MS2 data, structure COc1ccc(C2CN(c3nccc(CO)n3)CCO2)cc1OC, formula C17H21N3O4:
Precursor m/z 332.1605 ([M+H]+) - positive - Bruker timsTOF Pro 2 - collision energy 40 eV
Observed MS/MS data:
<peaks>
152.0825, 1.00 [C7H10N3O+]
272.1043, 0.63 [C14H14N3O3+]
134.0720, 0.56 [C7H8N3+]
133.0644, 0.42 [C9H9O+]
123.0794, 0.38 [C8H11O+]
108.0564, 0.22 [C5H6N3+]
254.0923, 0.22 [C14H12N3O2+]
150.0679, 0.21 [C7H8N3O+]
107.0613, 0.19
298.1199, 0.19 [C16H16N3O3+]
287.1269, 0.18
165.0913, 0.17 [C10H13O2+]
180.0773, 0.16 [C8H10N3O2+]
138.0674, 0.12 [C6H8N3O+]
164.0839, 0.12 [C8H10N3O+]
93.0452, 0.11 [C5H5N2+]
</peaks>
